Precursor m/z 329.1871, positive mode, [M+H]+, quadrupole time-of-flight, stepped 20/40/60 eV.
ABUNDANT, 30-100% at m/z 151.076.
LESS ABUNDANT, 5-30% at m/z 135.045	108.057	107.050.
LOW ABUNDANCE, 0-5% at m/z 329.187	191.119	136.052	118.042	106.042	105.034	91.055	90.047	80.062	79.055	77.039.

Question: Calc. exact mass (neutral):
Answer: 328.1787
Question: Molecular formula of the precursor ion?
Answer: C19H25N2O3+
Question: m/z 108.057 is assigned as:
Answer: C7H8O+
Question: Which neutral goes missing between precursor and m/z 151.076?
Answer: C10H14N2O
Question: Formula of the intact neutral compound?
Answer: C19H24N2O3
Question: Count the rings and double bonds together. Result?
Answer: 9
Question: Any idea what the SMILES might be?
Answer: COc1ccc(CN(C)C(=O)NCCc2ccccc2)cc1OC
Question: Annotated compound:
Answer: 3-[(3,4-dimethoxyphenyl)methyl]-3-methyl-1-(2-phenylethyl)urea
